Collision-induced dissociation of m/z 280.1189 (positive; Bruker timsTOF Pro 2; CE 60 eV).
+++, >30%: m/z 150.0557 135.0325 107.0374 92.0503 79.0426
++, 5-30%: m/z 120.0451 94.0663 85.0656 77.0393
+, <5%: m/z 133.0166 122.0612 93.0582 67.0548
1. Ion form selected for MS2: [M+H]+
2. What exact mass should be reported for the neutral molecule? 279.1107
3. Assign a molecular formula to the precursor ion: C14H18NO5+
4. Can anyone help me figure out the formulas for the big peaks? 150.0557 C8H8NO2+; 107.0374 C6H5NO+; 79.0426 C5H5N+
5. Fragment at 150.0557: C8H8NO2+
6. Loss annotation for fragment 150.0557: C6H10O3
7. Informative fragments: 77.0393 = phenyl
8. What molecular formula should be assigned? C14H17NO5
9. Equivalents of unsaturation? 7
10. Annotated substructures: carboxylic acid; amide; methoxy; benzene ring
11. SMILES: COc1cc(NC(=O)C2CCC(C)O2)ccc1C(=O)O
